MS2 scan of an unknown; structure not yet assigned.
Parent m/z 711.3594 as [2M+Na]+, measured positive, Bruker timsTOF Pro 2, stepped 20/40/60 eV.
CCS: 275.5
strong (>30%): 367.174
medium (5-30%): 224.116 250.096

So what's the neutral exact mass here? 344.1848
The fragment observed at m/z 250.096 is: C13H13N3NaO+
Proposed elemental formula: C18H24N4O3
Which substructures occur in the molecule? alcohol; urea; benzene ring; pyrazole
Structure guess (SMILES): c1c(C)cc(C)cc1-n1nc(NC(=O)NC2(CO)CCOC2)cc1C
